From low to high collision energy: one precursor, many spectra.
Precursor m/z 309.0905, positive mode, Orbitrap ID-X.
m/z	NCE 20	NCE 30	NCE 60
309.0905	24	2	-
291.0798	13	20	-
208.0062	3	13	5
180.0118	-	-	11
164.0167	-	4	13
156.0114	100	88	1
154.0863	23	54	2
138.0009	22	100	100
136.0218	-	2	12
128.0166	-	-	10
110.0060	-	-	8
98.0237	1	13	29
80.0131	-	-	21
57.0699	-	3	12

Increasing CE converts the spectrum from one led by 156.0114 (C6H6NO2S+) to one led by 138.0009 (C6H4NOS+).
adduct	[M+H]+
fragments	291.0798 C14H15N2O3S+, 208.0062 C9H6NO3S+, 180.0118 C8H6NO2S+, 164.0167 C8H6NOS+, 156.0114 C6H6NO2S+, 154.0863 C8H12NO2+, 138.0009 C6H4NOS+, 136.0218 C7H6NS+
formula	C14H16N2O4S
smiles	CCCCN1C(=O)CC(Sc2ncccc2C(=O)O)C1=O
